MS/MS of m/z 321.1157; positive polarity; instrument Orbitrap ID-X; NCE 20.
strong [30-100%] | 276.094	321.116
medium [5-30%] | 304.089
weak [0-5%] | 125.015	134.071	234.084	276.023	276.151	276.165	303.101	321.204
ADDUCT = [M+H]+
FORMULA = C15H14F2N4O2
SMILES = NC(=O)C1CN(c2ccc(-c3c(F)cccc3F)nn2)CCO1
